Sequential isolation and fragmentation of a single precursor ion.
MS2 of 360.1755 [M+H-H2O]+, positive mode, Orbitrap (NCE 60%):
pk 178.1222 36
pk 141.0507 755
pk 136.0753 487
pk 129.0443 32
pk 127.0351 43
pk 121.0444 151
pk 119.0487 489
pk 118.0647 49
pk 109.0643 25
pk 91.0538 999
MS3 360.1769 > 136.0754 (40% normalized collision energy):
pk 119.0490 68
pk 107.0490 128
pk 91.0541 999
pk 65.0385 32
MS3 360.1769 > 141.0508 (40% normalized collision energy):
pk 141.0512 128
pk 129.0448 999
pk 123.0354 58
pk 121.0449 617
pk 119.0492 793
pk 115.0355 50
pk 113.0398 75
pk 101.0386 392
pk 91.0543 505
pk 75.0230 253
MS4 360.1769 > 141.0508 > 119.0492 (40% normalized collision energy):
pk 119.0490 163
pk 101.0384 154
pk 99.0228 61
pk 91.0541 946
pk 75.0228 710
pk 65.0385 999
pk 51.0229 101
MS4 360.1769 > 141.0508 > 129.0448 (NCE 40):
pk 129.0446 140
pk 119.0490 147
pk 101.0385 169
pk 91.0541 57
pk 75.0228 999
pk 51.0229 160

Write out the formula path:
C21H24F2NO2+ -(C13H14F2O)-> C8H10NO+
C21H24F2NO2+ -(C13H17NO2)-> C8H7F2+
FORMULA	C21H25F2NO3
SMILES	CC(C)Oc1ccc(C(O)CNC(=O)CC(C)c2ccc(F)cc2F)cc1
